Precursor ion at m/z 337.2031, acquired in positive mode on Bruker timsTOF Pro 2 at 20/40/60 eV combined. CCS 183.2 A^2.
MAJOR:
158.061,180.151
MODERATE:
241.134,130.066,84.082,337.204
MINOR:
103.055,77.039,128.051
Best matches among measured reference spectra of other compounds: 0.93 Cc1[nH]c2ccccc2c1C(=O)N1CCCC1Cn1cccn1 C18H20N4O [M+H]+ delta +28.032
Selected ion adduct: [M+H]+
Possible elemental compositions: C17H25FN4O2 (-1.0 ppm), C12H26ClFN8 (+1.6 ppm), C20H24N4O (+2.4 ppm); 25 CHNOPSFCl formulas within 10 ppm
Q: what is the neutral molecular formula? C20H24N4O
MS2 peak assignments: 241.134 C15H17N2O+, 180.151 C10H18N3+, 158.061 C10H8NO+
Key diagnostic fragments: 130.066 = indolylmethyl (quinolinium)
Structure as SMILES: Cc1cc(C)n(CC2CCCN2C(=O)c2c(C)[nH]c3ccccc23)n1
